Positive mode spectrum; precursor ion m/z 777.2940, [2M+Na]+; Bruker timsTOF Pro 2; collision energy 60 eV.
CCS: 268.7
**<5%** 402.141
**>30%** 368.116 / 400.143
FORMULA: C17H23N5O3S
